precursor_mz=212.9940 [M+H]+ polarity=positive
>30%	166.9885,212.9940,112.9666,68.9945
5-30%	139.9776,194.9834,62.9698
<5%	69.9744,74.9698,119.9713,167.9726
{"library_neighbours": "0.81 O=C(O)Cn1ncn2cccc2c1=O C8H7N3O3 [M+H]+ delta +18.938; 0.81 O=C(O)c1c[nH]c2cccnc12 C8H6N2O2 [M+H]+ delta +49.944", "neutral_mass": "211.9867", "candidate_formulas": "C5H3F3N2O2S (0.0 ppm), C4H6Cl2N4O2 (-0.3 ppm), C6H7F2O2PS (-2.5 ppm), C7H7ClF2OS (-3.3 ppm); 7 CHNOPSFCl formulas within 5 ppm", "formula": "C5H3F3N2O2S", "precursor_ion": "C5H4F3N2O2S+", "fragments": "194.9834 C5H2F3N2OS+; 166.9885 C4H2F3N2S+; 68.9945 CF3+", "smiles": "Nc1nc(C(=O)O)c(C(F)(F)F)s1", "instrument": "Orbitrap ID-X, MSn scans merged into one pseudo-MS2", "collision_energy": "merged NCE 20/40/45/60"}
